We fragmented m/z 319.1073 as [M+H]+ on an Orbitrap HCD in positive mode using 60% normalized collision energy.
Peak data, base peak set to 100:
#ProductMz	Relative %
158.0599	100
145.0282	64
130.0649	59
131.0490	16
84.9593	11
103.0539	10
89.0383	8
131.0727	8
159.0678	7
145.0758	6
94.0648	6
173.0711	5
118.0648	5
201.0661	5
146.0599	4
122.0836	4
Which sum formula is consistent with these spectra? C19H14N2O3. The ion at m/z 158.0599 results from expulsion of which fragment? C9H7NO2. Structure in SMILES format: c1c(C(=O)NCc2ccc(-c3ccco3)nc2)oc2ccccc12.
